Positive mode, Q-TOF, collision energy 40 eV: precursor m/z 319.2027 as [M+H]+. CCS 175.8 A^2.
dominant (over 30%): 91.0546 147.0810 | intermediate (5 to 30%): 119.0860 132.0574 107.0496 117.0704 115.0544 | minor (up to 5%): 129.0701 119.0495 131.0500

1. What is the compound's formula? C18H26N2O3
2. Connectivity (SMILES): COc1ccccc1C1(C(=O)N2CCN(CC(C)O)CC2)CC1
